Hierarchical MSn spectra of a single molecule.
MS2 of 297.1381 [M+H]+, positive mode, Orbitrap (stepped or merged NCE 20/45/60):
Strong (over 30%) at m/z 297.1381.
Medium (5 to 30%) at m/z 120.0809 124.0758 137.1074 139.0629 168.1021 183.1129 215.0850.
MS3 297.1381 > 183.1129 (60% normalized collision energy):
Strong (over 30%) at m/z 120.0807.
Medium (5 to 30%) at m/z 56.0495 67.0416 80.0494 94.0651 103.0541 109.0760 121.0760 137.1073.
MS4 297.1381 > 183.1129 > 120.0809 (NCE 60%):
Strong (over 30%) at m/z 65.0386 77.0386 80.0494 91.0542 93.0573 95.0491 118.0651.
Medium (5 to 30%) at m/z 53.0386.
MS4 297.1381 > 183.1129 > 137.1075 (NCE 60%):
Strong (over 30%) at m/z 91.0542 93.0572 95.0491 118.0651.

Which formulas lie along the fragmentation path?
C13H21N4O2S+ -(C4H6N2S)-> C9H15N2O2+ -(CH5NO2)-> C8H10N+
C13H21N4O2S+ -(C4H6N2S)-> C9H15N2O2+ -(CH2O2)-> C8H13N2+
formula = C13H20N4O2S
smiles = CCc1nsc(N2CCC3(CC2)CC(O)CNC3=O)n1
